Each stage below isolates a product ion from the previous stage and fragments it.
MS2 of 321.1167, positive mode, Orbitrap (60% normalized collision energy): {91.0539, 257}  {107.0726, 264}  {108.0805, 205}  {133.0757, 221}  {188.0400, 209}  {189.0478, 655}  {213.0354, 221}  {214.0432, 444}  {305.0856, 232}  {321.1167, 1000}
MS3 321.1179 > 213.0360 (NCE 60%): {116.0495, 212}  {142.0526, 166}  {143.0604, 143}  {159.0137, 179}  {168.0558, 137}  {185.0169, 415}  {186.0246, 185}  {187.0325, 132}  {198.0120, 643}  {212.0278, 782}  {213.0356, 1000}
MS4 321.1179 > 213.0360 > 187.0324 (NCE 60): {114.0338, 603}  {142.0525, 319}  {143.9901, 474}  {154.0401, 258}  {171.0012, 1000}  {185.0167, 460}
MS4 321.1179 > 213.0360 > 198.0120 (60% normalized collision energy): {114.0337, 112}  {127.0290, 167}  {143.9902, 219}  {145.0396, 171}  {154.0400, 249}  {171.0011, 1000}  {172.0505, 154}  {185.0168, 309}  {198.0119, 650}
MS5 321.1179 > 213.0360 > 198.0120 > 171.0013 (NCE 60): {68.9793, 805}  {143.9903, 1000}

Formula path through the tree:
C18H17N4S+ -(C7H10N)-> C11H7N3S+ -(CN)-> C10H7N2S+
C18H17N4S+ -(C7H10N)-> C11H7N3S+ -(CH3)-> C10H4N3S+ -(CHN)-> C9H3N2S+
Precursor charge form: [M+H]+. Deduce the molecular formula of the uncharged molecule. C18H16N4S. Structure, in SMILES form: Cc1cccc(Nc2ncnc3c2sc2c(C)cc(C)nc23)c1.
